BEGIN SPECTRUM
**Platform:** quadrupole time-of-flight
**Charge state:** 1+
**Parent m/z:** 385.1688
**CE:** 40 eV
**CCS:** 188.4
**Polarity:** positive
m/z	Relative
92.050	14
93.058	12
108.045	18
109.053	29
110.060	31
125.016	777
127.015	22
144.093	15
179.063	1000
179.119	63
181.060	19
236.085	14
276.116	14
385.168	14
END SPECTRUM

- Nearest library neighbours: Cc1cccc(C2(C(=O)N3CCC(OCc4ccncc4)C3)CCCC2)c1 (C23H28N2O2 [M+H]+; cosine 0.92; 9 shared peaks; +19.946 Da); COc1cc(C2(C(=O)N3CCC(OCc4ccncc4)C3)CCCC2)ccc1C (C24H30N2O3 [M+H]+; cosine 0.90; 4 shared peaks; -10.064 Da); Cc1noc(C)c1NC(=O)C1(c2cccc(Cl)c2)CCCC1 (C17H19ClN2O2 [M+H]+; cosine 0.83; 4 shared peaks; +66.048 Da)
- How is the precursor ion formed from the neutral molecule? [M+H]+
- Which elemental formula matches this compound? C22H25ClN2O2
- What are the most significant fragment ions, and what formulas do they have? 179.063 C11H12Cl+; 125.016 C7H6Cl+; 110.060 C6H8NO+
- Calc. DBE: 11
- Structure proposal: C(OC1CCN(C(=O)C2(c3cccc(Cl)c3)CCCC2)C1)c1ccncc1
- Name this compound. 4-[({1-[1-(3-chlorophenyl)cyclopentanecarbonyl]pyrrolidin-3-yl}oxy)methyl]pyridine
